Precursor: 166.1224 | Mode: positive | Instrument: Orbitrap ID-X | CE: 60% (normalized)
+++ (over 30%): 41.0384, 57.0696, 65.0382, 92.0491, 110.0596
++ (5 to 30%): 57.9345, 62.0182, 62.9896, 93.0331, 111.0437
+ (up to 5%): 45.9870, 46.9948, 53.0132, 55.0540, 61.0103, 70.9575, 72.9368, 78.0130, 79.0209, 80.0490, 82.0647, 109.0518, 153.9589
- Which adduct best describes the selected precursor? [M+H]+
- Give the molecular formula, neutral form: C10H15NO
- Inferred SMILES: CC(C)COc1ccccc1N
- Name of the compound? 2-(2-methylpropoxy)aniline
